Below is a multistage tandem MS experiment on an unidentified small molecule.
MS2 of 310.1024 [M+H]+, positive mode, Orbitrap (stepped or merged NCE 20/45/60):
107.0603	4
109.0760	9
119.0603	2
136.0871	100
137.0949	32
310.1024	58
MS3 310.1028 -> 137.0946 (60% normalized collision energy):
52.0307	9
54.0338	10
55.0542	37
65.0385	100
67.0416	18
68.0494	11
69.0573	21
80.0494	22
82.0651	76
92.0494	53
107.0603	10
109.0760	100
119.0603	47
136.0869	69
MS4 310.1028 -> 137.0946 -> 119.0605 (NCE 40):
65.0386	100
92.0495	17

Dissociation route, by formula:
C14H17FN3O2S+ -(C7H6FO2S)-> C7H11N3+ -(H4N)-> C7H7N2+
1. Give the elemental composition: C14H16FN3O2S
2. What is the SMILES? Cc1ccc(S(=O)(=O)Nc2c3c(nn2C)CCC3)c(F)c1
